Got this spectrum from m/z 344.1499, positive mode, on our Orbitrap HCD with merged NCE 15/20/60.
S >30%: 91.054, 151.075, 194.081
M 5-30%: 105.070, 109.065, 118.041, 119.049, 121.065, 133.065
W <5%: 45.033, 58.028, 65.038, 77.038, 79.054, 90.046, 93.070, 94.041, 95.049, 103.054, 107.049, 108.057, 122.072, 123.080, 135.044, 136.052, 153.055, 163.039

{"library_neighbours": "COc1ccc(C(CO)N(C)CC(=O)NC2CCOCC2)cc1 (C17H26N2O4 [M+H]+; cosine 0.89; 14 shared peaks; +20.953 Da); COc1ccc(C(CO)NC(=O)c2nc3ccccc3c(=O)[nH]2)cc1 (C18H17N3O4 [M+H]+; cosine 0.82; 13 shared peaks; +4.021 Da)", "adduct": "[M+H]+", "neutral_mass": "343.1420", "formula": "C19H21NO5", "fragments": "194.081 C10H12NO3+; 151.075 C9H11O2+; 133.065 C9H9O+; 121.065 C8H9O+; 119.049 C8H7O+; 109.065 C7H9O+; 105.070 C8H9+; 91.054 C7H7+", "rdbe": "10", "smiles": "COc1ccc(C(CO)N(C)C(=O)c2cc(C(=O)O)ccc2C)cc1"}
